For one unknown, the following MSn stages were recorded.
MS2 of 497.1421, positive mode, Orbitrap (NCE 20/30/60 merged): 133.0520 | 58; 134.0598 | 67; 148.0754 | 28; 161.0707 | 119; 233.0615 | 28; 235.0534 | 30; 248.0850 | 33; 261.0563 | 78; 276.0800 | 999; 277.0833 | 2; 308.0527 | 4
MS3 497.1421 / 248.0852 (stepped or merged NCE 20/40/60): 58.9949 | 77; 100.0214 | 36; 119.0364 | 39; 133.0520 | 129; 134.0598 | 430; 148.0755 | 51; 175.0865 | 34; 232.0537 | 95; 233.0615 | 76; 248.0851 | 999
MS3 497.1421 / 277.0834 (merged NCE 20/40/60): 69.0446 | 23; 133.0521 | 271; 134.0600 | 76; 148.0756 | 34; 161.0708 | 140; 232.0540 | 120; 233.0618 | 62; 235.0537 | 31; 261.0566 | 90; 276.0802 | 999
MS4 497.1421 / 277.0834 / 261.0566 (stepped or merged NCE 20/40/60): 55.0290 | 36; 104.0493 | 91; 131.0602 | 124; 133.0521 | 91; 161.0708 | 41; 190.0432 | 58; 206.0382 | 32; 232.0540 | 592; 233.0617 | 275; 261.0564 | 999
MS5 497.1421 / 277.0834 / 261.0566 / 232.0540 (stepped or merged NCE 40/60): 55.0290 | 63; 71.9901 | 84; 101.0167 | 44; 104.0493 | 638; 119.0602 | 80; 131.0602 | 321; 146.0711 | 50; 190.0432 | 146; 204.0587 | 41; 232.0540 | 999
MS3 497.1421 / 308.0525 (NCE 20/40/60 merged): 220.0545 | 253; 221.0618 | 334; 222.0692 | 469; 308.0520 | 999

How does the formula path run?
C23H25N6O3S2+, minus C11H11N3O2S gives C12H14N3OS+
C23H25N6O3S2+, minus C10H11N3O gives C13H14N3O2S2+
1. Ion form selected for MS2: [M+H]+
2. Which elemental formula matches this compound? C23H24N6O3S2
3. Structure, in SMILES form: S(CC(=O)CSc1nnc(-c2ccc(OC)cc2)n1C)c1nnc(-c2ccc(OC)cc2)n1C
